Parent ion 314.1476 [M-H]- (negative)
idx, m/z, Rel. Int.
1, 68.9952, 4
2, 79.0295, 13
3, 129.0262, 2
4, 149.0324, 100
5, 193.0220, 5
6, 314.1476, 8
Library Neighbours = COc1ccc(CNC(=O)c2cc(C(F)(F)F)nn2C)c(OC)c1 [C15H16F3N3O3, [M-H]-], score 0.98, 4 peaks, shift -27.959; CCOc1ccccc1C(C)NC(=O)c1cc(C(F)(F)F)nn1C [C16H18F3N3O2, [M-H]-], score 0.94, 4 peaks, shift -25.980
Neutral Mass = 315.1558
Formula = C15H20F3N3O
Smiles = CC(NC(=O)c1cc(C(F)(F)F)nn1C)C1CC2CCC1C2
Instrument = Orbitrap ID-X
Collision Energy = NCE 30%
